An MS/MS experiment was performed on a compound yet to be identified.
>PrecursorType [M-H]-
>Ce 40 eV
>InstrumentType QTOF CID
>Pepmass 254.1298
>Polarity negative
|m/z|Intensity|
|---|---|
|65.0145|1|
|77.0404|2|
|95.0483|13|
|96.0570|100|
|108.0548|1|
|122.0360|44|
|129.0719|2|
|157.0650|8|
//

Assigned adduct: [M-H]-. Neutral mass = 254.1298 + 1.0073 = 255.1371 Da.
Accurate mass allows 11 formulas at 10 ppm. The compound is C15H17N3O (-0.3 ppm, 9 rings plus double bonds).
Key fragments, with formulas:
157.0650 C11H9O-, loss of C4H7N3
122.0360 C5H4N3O-, loss of C10H12
96.0570 C4H6N3-, loss of C11H10O
Here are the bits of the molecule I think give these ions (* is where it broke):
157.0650 *C(=O)CC1CC1c1ccccc1
122.0360 *C(=O)Nc1cc(C)n[nH]1
96.0570 *Nc1cc(C)n[nH]1
Annotation: Cc1cc(NC(=O)CC2CC2c2ccccc2)[nH]n1, C15H17N3O
